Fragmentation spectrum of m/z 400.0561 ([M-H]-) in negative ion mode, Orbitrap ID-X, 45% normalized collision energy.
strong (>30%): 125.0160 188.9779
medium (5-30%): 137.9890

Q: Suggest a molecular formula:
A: C16H20ClN3O3S2
Q: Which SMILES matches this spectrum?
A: CCN(CC)C(=O)Cc1csc(NS(=O)(=O)c2cccc(Cl)c2C)n1
